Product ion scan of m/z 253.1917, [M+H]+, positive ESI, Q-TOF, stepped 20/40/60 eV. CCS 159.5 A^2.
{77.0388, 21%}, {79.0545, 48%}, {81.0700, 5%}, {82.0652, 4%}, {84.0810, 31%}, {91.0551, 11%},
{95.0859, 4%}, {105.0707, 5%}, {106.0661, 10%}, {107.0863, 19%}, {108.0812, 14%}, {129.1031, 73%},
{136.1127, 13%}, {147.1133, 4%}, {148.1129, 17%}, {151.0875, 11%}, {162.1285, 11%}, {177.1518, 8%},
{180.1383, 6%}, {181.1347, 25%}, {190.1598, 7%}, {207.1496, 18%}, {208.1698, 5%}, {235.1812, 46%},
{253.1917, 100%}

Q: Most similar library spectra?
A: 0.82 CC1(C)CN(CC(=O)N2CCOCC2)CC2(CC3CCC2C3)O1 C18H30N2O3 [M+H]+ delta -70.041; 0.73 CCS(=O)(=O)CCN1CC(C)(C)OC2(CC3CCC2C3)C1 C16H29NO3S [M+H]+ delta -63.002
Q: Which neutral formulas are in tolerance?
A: C7H24N8S (-0.2 ppm), C11H25FN2O3 (-2.0 ppm), C14H24N2O2 (+2.6 ppm), C9H25ClN6 (+6.0 ppm), C7H21FN8O (+8.7 ppm)
Q: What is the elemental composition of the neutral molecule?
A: C14H24N2O2
Q: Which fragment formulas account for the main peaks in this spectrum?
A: 235.1812 C14H23N2O+; 181.1347 C10H17N2O+; 129.1031 C6H13N2O+; 84.0810 C5H10N+; 79.0545 C6H7+
Q: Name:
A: 2-[(1S,2R,4R)-6',6'-dimethylspiro[bicyclo[2.2.1]heptane-2,2'-morpholin]-4'-yl]acetamide
Q: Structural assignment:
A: N1(CC(N)=O)CC(C)(C)OC2(CC3CCC2C3)C1
